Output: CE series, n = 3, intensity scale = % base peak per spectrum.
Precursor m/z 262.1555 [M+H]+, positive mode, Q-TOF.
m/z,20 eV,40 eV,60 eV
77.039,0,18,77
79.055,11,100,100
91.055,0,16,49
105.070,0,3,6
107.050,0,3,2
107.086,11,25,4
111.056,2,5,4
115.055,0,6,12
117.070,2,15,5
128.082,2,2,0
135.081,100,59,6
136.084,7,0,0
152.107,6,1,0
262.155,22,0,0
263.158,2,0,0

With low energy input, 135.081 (C9H11O+) is the prominent product ion; with high energy input, 79.055 (C6H7+) is.
{"formula": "C14H19N3O2", "smiles": "Cc1noc(CCNC(=O)C2C3C4CCC(C4)C23)n1"}
